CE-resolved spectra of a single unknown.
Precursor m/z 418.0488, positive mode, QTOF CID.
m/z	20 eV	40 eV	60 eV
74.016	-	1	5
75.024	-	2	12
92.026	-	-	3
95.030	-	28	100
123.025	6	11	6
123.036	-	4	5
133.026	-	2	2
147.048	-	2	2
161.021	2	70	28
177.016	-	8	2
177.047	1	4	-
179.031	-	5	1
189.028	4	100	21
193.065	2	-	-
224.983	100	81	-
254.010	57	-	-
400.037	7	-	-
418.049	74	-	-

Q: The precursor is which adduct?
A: [M+H]+
Q: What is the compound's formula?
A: C16H11F4N3O4S
Q: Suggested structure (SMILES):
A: O=S(=O)(NCc1noc(-c2cccc(F)c2)n1)c1ccc(OC(F)(F)F)cc1
